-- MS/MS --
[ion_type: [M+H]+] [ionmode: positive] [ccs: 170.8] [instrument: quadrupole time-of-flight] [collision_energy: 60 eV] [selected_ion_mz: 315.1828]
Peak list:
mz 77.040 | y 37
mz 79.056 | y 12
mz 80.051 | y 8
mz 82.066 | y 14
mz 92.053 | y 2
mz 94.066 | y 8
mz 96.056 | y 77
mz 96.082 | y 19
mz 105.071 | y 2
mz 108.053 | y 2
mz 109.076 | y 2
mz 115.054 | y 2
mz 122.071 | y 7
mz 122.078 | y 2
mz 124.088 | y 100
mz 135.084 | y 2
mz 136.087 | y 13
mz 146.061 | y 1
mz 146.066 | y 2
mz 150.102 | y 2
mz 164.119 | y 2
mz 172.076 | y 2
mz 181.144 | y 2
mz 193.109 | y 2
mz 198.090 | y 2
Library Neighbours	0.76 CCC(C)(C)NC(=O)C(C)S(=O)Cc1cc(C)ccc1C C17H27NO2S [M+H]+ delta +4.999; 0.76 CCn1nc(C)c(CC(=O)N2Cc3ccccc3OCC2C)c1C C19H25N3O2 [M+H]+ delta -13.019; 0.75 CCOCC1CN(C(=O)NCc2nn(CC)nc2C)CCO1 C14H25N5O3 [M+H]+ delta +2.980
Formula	C17H22N4O2
Fragments	124.088 C6H10N3+, 96.082 C6H10N+, 96.056 C4H6N3+, 82.066 C5H8N+, 77.040 C6H5+
Diagnostic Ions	77.040 = phenyl
Groups	amide, benzene ring, piperidine
Name	1-[4-(4-ethyl-4H-1,2,4-triazol-3-yl)piperidin-1-yl]-2-phenoxyethan-1-one
Smiles	CCn1cnnc1C1CCN(C(=O)COc2ccccc2)CC1
